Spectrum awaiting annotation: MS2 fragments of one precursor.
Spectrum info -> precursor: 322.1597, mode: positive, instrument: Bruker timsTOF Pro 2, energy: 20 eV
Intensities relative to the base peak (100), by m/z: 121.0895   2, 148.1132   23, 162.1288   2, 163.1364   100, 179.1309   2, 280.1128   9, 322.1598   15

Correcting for [M+H]+, the parent compound comes out at 322.1597 - 1.0073 = 321.1524 Da.
Tolerance 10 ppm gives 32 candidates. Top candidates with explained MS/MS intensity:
C14H17F2N7 +3.3 ppm, 100%
C16H23N3O2S +4.1 ppm, 100%
C13H19N7O3 -7.8 ppm, 100%
The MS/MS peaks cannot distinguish C16H23N3O2S from C14H17F2N7. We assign C16H23N3O2S (+4.1 ppm error, RDBE 7).
Fragment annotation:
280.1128 C13H18N3O2S+, loss of propene (C3H6)
163.1364 C11H17N+, loss of C5H7N2O2S
148.1132 C10H14N+, loss of C6H10N2O2S
Fragment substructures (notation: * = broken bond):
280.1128 *N(c1cc(C)ccc1C)S(=O)(=O)c1cn(C)c(C)n1
163.1364 *N(c1cc(C)ccc1C)C(C)C
Here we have N-(2,5-dimethylphenyl)-1,2-dimethyl-N-(propan-2-yl)-1H-imidazole-4-sulfonamide, C16H23N3O2S, whose SMILES is CC(C)N(c1cc(C)ccc1C)S(=O)(=O)c1cn(C)c(C)n1.
